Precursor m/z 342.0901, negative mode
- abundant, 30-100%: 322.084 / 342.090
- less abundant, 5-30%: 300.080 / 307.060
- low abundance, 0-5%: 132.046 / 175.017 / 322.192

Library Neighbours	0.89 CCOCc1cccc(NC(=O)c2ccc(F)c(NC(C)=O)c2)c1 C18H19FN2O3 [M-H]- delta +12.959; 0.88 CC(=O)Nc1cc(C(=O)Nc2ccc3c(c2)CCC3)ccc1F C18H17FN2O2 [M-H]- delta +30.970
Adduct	[M-H]-
Formula	C17H14FN3O4
Precursor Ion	C17H13FN3O4-
Fragments	322.084 C17H12N3O4-, 307.060 C16H9N3O4-, 300.080 C15H11FN3O3-
Groups	amide, benzene ring, aryl fluoride
Smiles	CC(=O)Nc1cc(C(=O)Nc2ccc3c(c2)oc(=O)n3C)ccc1F
Instrument	Bruker timsTOF Pro 2
Collision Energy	20 eV
Ccs	183.6
